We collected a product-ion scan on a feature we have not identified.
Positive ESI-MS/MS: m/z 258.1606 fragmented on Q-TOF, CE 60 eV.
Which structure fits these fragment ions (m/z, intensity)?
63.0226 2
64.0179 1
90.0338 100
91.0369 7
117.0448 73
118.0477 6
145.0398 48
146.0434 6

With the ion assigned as [M+H]+, the free molecule has mass 258.1606 - 1.0073 = 257.1533.
My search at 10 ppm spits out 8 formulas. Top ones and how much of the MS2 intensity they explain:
C15H19N3O +2.0 ppm, 92%
C13H24NO2P -4.4 ppm, 51%
C8H16FN9 +8.0 ppm, 62%
Top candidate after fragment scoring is C15H19N3O at +2.0 ppm with RDBE 8.
Going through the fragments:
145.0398 C8H5N2O+, loss of C7H15N
117.0448 C7H5N2+, loss of C8H15NO
Match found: C15H19N3O / CC1(C)CN(C(=O)c2nc3ccccc3[nH]2)C1(C)C
